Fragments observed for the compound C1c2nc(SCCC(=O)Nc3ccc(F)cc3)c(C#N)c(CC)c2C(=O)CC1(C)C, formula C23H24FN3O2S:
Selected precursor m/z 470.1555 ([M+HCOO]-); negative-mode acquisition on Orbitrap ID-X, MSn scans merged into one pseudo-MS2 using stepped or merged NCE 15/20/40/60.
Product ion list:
{"ions": {"259.0905": 100, "243.0595": 37, "217.0803": 20, "57.9756": 11, "424.1494": 10, "244.0674": 8, "227.0283": 5, "229.0439": 5, "177.0491": 5, "216.0487": 3, "228.0361": 3}}
